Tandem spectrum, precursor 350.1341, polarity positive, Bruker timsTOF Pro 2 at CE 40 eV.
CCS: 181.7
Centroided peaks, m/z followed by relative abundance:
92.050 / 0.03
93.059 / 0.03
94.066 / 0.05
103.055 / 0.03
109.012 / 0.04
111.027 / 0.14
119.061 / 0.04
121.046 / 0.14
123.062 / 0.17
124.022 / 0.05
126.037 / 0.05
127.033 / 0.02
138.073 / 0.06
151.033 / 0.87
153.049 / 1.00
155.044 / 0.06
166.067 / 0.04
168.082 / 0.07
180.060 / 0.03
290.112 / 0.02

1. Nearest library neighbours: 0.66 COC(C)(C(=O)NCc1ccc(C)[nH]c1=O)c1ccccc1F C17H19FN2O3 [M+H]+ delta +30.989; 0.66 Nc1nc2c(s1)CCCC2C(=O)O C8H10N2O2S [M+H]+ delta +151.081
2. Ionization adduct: [M+H]+
3. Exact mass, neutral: 349.1260
4. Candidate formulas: C11H20ClN7O4 (+0.8 ppm), C17H20FN3O2S (+2.3 ppm), C14H24ClF4NS (+4.0 ppm), C15H19F4N3S (+9.3 ppm); 76 CHNOPSFCl formulas within 10 ppm
5. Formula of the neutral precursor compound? C17H20FN3O2S
6. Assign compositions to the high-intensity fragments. 168.082 C9H11FNO+; 138.073 C8H9FN+; 126.037 C6H8NS+; 123.062 C8H8F+; 121.046 C8H6F+; 94.066 C6H8N+
7. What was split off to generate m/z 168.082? C8H10N2OS
8. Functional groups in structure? amide, methoxy, benzene ring, thiazole, aryl fluoride
9. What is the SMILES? COC(C)(C(=O)NC1CCc2nc(N)sc2C1)c1ccccc1F
